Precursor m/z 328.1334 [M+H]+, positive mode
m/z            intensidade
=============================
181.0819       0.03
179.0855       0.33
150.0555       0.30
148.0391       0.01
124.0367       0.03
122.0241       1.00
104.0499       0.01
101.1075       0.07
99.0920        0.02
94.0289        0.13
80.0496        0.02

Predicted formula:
C14H21N3O4S
Interpreted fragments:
150.0555 C8H8NO2+; 122.0241 C6H4NO2+; 101.1075 C5H13N2+; 94.0289 C5H4NO+
Putative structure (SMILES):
CCOc1ncccc1C(=O)N1CCCN(S(C)(=O)=O)CC1
Which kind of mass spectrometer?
Bruker timsTOF Pro 2
Which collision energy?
40 eV
Collision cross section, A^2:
167.3
